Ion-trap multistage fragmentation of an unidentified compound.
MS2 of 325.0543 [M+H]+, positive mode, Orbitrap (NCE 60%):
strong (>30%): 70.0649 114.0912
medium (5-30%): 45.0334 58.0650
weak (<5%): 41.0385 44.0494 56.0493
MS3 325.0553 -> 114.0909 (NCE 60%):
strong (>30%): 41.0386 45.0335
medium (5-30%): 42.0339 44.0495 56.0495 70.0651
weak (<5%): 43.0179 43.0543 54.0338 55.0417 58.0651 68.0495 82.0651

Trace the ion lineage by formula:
C14H18BrN2O2+ -(C8H6BrNO)-> C6H12NO+
1. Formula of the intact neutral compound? C14H17BrN2O2
2. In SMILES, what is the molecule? OCCN(CCc1nc2cc(Br)ccc2o1)C1CC1
